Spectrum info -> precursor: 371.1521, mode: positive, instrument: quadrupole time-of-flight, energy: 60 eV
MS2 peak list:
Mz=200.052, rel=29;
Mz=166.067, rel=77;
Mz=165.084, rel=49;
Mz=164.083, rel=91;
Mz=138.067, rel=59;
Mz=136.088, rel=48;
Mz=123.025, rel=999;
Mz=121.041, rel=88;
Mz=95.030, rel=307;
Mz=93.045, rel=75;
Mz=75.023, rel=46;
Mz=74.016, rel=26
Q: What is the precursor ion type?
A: [M+H]+
Q: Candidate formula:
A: C19H19FN4O3
Q: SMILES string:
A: O=C(NCCNC(=O)c1ccccc1F)c1ccnc(NC(=O)C2CC2)c1
Q: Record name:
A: 2-cyclopropaneamido-N-{2-[(2-fluorophenyl)formamido]ethyl}pyridine-4-carboxamide
